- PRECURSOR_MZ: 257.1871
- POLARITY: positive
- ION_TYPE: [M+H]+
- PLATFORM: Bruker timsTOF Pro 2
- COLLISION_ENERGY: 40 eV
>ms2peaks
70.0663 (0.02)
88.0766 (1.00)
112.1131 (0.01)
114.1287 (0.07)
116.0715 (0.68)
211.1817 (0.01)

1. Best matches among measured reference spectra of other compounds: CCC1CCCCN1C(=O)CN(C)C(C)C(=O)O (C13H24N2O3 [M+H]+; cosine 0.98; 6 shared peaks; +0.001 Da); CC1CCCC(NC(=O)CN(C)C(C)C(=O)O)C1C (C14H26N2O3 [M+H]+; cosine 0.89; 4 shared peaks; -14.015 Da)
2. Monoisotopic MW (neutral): 256.1787
3. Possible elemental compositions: C13H24N2O3 (+4.4 ppm), C11H21FN6 (-5.3 ppm), C13H24F4 (-6.2 ppm), C8H22F2N6O (-9.7 ppm)
4. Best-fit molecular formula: C13H24N2O3
5. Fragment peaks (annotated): 116.0715 C5H10NO2+; 114.1287 C7H16N+; 88.0766 C4H10NO+
6. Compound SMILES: CC(C(=O)O)N(C)CC(=O)N1C(C)CCCC1C
